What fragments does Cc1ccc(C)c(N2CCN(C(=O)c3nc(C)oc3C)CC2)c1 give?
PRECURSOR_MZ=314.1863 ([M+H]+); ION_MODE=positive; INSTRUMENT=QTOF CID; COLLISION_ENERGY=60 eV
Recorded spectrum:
77.040:2[C6H5+] 79.056:4 82.030:70[C4H4NO+] 91.055:3[C7H7+] 96.046:8[C5H6NO+] 103.055:2[C8H7+] 105.071:5[C8H9+] 108.045:4[C6H6NO+] 117.058:3[C8H7N+] 118.066:5[C8H8N+] 123.056:15[C6H7N2O+] 124.040:100[C6H6NO2+] 130.066:3[C9H8N+] 131.073:3[C9H9N+] 132.082:17[C9H10N+] 133.089:11[C9H11N+] 144.081:3[C10H10N+] 148.113:4[C10H14N+]
Ion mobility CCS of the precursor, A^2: 181.3
